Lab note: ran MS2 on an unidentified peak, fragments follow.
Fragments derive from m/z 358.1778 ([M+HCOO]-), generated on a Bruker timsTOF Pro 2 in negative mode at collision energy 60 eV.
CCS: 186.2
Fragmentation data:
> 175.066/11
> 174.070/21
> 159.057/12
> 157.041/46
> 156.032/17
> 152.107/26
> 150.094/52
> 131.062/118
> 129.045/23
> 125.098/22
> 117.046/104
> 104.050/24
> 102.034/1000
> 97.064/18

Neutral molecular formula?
C18H23N3O2
Structural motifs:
amide; alcohol; aniline nitrogen; nitrile; benzene ring; pyrrolidine
2D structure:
N#Cc1ccc(NCC(=O)N2CCC(O)C23CCCCC3)cc1
